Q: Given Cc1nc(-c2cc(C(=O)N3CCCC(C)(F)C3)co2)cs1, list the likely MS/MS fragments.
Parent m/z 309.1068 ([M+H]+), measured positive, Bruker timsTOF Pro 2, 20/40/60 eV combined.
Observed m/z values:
192.0128 100 C9H6NO2S+
289.1018 41 C15H17N2O2S+
164.0175 31
136.0224 30
94.9954 18
309.1080 13 C15H18FN2O2S+
122.9907 3
